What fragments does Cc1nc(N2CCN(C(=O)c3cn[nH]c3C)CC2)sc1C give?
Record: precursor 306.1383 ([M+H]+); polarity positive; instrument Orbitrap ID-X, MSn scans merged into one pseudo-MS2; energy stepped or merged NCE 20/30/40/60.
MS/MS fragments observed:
40.0182: 5 (C2H2N+)
42.0339: 3 (C2H4N+)
44.0495: 4 (C2H6N+)
44.9794: 3
53.0386: 7 (C4H5+)
70.0651: 13 (C4H8N+)
82.0287: 7 (C4H4NO+)
85.0106: 3
87.0262: 12
109.0396: 73 (C5H5N2O+)
128.0528: 4
129.0480: 7 (C5H9N2S+)
141.0481: 2 (C6H9N2S+)
155.0637: 42 (C7H11N2S+)
198.1059: 100 (C9H16N3S+)
306.1386: 25 (C14H20N5OS+)
